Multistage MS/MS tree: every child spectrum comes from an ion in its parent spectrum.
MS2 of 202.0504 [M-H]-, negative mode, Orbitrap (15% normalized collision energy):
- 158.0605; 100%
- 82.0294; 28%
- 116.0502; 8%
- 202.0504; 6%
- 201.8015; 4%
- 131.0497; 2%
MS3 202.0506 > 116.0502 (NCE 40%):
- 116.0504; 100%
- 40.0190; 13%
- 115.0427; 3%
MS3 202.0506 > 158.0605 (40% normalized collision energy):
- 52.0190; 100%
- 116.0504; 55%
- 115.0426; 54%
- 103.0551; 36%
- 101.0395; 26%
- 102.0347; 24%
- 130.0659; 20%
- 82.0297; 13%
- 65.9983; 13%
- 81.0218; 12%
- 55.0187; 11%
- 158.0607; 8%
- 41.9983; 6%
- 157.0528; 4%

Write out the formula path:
C11H8NO3- -(C3H2O3)-> C8H6N-
C11H8NO3- -(CO2)-> C10H8NO-
Formula	C11H9NO3
Smiles	C(=O)(O)c1c(-c2ccccc2)noc1C
